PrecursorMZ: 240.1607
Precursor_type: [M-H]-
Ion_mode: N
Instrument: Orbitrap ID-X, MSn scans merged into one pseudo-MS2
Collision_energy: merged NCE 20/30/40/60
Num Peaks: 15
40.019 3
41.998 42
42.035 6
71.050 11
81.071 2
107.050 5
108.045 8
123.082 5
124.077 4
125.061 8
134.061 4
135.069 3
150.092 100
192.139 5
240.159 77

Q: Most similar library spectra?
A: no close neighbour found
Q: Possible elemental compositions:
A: C13H23NO3 (+0.8 ppm)
Q: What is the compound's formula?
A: C13H23NO3
Q: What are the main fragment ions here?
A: 150.092 C9H12NO-; 71.050 C4H7O-; 41.998 CNO-
Q: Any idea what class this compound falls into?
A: Fatty amides
Q: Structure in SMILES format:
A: CC=CC=C(C)C(=O)NC(CO)C(C)(O)CC
